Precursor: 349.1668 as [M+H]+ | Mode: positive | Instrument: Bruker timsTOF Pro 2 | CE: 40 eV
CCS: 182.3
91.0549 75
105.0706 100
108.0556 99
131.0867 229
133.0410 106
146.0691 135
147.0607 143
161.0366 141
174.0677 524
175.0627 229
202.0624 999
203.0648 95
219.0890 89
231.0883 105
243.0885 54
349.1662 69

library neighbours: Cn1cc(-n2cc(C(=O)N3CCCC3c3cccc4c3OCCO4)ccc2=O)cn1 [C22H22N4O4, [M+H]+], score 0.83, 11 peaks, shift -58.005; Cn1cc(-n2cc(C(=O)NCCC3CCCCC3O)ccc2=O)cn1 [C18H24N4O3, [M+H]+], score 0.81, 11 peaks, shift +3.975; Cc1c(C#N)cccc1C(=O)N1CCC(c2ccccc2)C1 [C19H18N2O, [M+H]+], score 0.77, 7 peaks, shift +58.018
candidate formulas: C9H23ClF2N8O2 (-1.5 ppm), C20H20N4O2 (+2.6 ppm), C10H21FN10OS (-2.7 ppm); 60 CHNOPSFCl formulas within 10 ppm
formula: C20H20N4O2
diagnostic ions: 91.0549 = benzyl/tropylium
rdbe: 13
smiles: c1(=O)ccc(C(=O)NC2CC2c2ccc(C)cc2)cn1-c1cnn(C)c1
